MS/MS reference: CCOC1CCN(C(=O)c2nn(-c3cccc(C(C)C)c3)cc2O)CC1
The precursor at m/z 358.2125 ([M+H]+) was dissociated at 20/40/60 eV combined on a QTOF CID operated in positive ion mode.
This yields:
**ABUNDANT (> 30 %)** 229.098 [C13H13N2O2+] 358.213 [C20H28N3O3+]
**LESS ABUNDANT (5–30 %)** 84.081 [C5H10N+] 130.124 [C7H16NO+] 312.171 [C18H22N3O2+]
**LOW ABUNDANCE (≤ 5 %)** 91.055 [C7H7+] 104.050 119.086 [C9H11+] 130.066 131.072 132.045 146.097 159.061 214.073 [C12H10N2O2+]
